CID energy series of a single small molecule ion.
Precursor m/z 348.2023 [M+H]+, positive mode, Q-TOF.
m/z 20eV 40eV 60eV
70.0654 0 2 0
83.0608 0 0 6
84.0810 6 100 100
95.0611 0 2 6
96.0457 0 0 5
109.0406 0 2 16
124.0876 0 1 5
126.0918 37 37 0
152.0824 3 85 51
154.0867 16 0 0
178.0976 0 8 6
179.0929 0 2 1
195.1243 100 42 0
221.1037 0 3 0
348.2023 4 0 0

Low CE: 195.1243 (C9H15N4O+) most intense. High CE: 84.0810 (C5H10N+) most intense.
fragments: 195.1243 C9H15N4O+, 154.0867 C8H12NO2+, 152.0824 C7H10N3O+, 126.0918 C7H12NO+, 109.0406 C5H5N2O+, 84.0810 C5H10N+
formula: C17H25N5O3
smiles: COc1ccnc(N2CCN(C(=O)C(C)(NC(C)=O)C3CC3)CC2)n1
name: N-{2-cyclopropyl-1-[4-(4-methoxypyrimidin-2-yl)piperazin-1-yl]-1-oxopropan-2-yl}acetamide
